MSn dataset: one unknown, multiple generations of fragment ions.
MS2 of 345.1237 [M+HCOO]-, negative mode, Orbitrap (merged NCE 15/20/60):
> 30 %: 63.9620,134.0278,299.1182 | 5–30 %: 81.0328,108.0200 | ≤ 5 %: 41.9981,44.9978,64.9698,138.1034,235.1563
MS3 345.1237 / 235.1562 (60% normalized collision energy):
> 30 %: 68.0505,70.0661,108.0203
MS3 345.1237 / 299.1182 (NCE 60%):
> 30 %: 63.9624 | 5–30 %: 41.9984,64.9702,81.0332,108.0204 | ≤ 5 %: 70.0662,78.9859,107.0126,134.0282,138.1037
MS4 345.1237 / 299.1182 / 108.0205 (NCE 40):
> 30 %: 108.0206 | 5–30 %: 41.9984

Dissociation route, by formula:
C13H21N4O5S-, minus CH2O4S gives C12H19N4O-
C13H21N4O5S-, minus CH2O2 gives C12H19N4O3S-, minus C8H17NO2S gives C4H2N3O-
Question: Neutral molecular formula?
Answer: C12H20N4O3S
Question: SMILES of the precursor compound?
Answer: c1c(NC(=O)N2CCS(=O)(=O)CC2)cnn1C(C)(C)C
